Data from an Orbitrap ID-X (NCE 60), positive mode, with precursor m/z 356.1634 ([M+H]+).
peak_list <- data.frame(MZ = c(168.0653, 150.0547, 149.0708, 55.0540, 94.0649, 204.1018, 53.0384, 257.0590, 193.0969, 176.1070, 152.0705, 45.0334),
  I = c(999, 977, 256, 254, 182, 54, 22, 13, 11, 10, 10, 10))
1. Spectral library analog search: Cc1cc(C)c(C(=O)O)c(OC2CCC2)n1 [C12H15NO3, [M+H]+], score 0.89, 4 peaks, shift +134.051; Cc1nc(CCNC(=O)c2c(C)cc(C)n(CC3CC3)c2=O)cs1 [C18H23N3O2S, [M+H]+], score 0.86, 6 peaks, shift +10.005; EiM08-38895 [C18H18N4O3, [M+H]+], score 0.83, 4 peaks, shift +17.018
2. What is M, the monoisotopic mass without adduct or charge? 355.1566
3. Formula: C16H25N3O4S
4. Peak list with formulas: 204.1018 C12H14NO2+, 150.0547 C8H8NO2+, 149.0708 C8H9N2O+, 94.0649 C6H8N+, 55.0540 C4H7+
5. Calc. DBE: 6
6. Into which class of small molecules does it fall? Organoheterocyclic compounds > Pyridines and derivatives > Pyridinecarboxylic acids and derivatives
7. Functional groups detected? amide, sulfonamide, pyridine
8. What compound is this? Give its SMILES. C(C1CC1)n1c(C)cc(C)c(C(=O)NCCS(=O)(=O)N(C)C)c1=O
9. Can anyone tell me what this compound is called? 1-(cyclopropylmethyl)-N-[2-(dimethylsulfamoyl)ethyl]-4,6-dimethyl-2-oxo-1,2-dihydropyridine-3-carboxamide
